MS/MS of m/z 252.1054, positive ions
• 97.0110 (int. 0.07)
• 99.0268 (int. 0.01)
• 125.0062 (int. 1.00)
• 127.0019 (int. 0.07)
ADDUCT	[M+H-H2O]+
CANDIDATE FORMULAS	C13H19NO3S (+0.5 ppm), C10H20FNO4S (-3.8 ppm), C10H21Cl2N3O (+9.4 ppm); 18 CHNOPSFCl formulas within 10 ppm
FORMULA	C13H19NO3S
PRECURSOR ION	C13H18NO2S+
GROUPS	carboxylic acid, amide, thiophene
SMILES	CCC(CC)(CNC(=O)c1sccc1C)C(=O)O
INSTRUMENT	Bruker timsTOF Pro 2
COLLISION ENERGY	40 eV
CCS	154.0
